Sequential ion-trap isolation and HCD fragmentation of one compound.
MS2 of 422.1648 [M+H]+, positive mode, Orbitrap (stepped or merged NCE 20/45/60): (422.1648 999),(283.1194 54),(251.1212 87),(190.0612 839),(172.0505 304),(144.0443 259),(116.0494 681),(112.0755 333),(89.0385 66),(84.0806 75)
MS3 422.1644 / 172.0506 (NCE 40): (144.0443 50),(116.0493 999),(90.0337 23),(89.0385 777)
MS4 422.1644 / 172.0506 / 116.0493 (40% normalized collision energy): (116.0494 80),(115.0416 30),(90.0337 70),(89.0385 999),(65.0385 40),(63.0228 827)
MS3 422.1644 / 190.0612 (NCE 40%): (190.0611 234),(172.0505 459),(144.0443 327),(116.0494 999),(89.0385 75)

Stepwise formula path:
C22H24N5O2S+, minus C13H18N2OS gives C9H6N3O+, minus CN2O gives C8H6N+
formula: C22H23N5O2S
smiles: CSc1cccc(NC(=O)C2CCN(C(=O)c3cc(-c4ccncc4)n[nH]3)CC2)c1
name: N-[3-(METHYLSULFANYL)PHENYL]-1-[5-(PYRIDIN-4-YL)-1H-PYRAZOLE-3-CARBONYL]PIPERIDINE-4-CARBOXAMIDE
